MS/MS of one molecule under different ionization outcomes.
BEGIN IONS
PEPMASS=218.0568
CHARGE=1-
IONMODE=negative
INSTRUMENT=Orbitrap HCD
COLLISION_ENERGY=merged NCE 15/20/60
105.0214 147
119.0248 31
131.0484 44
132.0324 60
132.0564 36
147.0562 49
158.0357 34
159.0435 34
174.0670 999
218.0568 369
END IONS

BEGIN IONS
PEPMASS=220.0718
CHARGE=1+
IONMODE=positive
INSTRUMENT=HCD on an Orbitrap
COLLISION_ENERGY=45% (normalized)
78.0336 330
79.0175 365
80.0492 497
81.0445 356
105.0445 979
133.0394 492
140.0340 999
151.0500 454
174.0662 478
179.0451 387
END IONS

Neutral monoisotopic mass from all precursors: 219.0641 from 218.0568 as [M-H]-; 219.0645 from 220.0718 as [M+H]+.
FORMULA	C10H9N3O3
FRAGMENTS	from the [M-H]- precursor, 174.0670 C9H8N3O-; 158.0357 C8H4N3O-; 132.0564 C7H6N3-; 131.0484 C7H5N3-; 105.0214 C6H3NO-
SMILES	Cn1cc(-n2cc(C(=O)O)ccc2=O)cn1
